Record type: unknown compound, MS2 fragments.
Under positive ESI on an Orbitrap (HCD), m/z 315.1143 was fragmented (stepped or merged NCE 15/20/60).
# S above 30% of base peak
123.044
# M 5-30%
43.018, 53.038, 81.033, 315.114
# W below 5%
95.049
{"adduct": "[M+H]+", "formula": "C17H15FN2O3", "smiles": "Cc1cc(C(=O)NCc2cc(-c3ccc(F)cc3)on2)c(C)o1"}
